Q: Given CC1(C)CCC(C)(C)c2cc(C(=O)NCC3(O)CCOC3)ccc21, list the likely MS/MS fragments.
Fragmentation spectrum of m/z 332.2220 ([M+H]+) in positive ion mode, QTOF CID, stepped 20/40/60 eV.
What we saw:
215.143 1000
332.222 271
172.125 104
131.086 83
145.102 63
200.120 53
157.102 51
91.055 41
83.049 40
314.212 34
116.063 31
117.071 29
100.076 25
129.071 24
143.086 24
130.078 23
159.117 22
105.071 21
